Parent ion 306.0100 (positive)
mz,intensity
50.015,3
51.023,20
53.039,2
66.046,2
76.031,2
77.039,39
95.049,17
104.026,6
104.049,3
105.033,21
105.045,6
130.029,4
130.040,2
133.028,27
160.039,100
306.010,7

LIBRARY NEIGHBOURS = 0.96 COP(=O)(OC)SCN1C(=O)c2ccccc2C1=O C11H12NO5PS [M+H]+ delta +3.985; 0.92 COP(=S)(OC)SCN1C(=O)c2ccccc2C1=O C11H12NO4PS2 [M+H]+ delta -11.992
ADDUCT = [M+H]+
NEUTRAL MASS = 305.0026
CANDIDATE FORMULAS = C7H7ClF3N3O5 (+0.3 ppm), C13H8ClN3O2S (+0.5 ppm), C9H11Cl2F2NO4 (-2.0 ppm); 35 CHNOPSFCl formulas within 5 ppm
FORMULA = C13H8ClN3O2S
GROUPS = imide, thioether, benzene ring, aryl chloride
SMILES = O=C1c2ccccc2C(=O)N1CSc1ccc(Cl)nn1
NAME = 2-{[(6-chloro-3-pyridazinyl)sulfanyl]methyl}-1H-isoindole-1,3(2H)-dione
INSTRUMENT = Orbitrap ID-X, MSn scans merged into one pseudo-MS2
COLLISION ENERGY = NCE 15/20/40/60 merged
